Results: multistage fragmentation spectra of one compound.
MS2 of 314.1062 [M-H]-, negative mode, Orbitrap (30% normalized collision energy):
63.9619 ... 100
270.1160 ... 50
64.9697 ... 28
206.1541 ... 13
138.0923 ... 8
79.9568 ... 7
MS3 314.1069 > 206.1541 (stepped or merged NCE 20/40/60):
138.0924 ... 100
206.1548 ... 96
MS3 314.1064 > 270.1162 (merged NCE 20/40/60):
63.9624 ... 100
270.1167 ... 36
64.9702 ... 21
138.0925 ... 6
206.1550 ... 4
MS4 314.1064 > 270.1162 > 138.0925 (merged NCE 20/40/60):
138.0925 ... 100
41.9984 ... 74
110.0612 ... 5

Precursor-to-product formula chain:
C14H20NO5S- -(CO4S)-> C13H20NO-
C14H20NO5S- -(CO2)-> C13H20NO3S- -(C5H8O2S)-> C8H12NO-
formula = C14H21NO5S
smiles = O=C(O)C1(C(=O)NCC2CCS(=O)(=O)C2)CC2(CCC2)C1
